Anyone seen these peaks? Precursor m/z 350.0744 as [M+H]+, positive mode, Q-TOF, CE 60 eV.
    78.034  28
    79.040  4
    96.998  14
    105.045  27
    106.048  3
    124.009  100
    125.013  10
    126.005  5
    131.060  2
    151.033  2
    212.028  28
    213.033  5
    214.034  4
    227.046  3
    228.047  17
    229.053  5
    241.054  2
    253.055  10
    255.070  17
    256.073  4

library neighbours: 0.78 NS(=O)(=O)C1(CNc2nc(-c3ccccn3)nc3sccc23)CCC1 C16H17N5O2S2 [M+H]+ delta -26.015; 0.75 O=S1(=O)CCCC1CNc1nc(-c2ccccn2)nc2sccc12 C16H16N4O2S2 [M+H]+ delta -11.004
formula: C14H15N5O2S2
fragments: 255.070 C13H11N4S+; 253.055 C13H9N4S+; 212.028 C11H6N3S+; 78.034 C5H4N+
smiles: CNS(=O)(=O)CCNc1nc(-c2ccccn2)nc2sccc12
name: N-methyl-2-{[2-(pyridin-2-yl)thieno[2,3-d]pyrimidin-4-yl]amino}ethane-1-sulfonamide
